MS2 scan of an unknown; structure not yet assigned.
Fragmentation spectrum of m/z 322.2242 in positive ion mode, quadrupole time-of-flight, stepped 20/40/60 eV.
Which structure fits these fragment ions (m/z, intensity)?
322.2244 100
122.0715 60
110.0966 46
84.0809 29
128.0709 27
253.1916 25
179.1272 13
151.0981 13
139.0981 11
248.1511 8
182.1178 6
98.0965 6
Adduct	[M+H]+
Formula	C16H27N5O2
Groups	secondary amine, carbamate, piperidine
Smiles	CC(C)COC(=O)N1CCC(NC2CCCn3ncnc32)CC1
